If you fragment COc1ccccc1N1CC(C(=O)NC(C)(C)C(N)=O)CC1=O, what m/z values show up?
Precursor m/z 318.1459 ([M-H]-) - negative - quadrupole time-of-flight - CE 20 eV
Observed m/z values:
107.038,8
110.026,3
122.062,6
151.088,25
153.066,2
165.067,100
177.067,55
183.078,31
195.078,78
216.067,10
300.138,18
318.148,29
CCS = 179.4
